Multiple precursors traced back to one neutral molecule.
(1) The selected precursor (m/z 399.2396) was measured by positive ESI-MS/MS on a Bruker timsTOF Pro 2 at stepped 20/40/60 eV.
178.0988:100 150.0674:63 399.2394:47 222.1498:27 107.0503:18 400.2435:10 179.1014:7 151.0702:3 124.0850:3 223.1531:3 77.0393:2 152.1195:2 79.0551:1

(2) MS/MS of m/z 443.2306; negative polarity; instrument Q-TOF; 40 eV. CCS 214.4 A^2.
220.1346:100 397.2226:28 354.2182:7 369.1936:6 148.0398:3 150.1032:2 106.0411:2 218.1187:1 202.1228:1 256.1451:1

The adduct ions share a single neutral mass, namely 398.2323 from 399.2396 as [M+H]+; 398.2324 from 443.2306 as [M+HCOO]-.
Formula	C22H30N4O3
Fragments	from the [M+HCOO]- precursor, 397.2226 C22H29N4O3-, 369.1936 C20H25N4O3-, 354.2182 C21H28N3O2-, 220.1346 C13H18NO2-, 148.0398 C8H6NO2-
Smiles	c1ccc(O)cc1CN(C(=O)Nc1cc(C2CCC2)nn1C)C1CCC(O)CC1
